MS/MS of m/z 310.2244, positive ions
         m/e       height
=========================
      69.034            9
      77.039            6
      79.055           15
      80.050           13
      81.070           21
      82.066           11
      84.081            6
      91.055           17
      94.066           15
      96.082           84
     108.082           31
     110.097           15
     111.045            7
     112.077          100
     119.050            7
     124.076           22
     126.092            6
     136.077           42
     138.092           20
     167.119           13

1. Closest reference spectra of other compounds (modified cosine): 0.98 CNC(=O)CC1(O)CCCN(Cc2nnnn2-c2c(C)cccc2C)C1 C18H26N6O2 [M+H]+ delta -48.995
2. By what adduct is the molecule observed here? [M+H]+
3. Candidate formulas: C12H28FN5O3 (-1.6 ppm), C15H27N5O2 (+2.1 ppm), C13H32N3O3P (-3.3 ppm), C14H31NO6 (+6.4 ppm), C12H31N5O2S (-8.8 ppm); 8 CHNOPSFCl formulas within 10 ppm
4. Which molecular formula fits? C15H27N5O2
5. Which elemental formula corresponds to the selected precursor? C15H28N5O2+
6. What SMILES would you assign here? CCCn1c(C)nnc1CN1CCCC(O)(CC(=O)NC)C1
7. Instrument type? Bruker timsTOF Pro 2
8. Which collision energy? 60 eV
9. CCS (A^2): 174.2
